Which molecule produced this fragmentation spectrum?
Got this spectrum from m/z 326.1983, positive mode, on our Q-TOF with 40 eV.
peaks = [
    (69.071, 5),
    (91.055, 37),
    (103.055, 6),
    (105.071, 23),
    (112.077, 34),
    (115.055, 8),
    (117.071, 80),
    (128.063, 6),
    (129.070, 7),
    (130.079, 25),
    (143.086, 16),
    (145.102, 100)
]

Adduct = [M+H]+
Neutral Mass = 325.1903
Fragments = 145.102 C11H13+, 130.079 C10H10+, 117.071 C9H9+, 112.077 C6H10NO+, 91.055 C7H7+
Formula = C18H23N5O
Smiles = CC1(c2ccccc2)CCCN1C(=O)C1CCc2nnnn2CC1
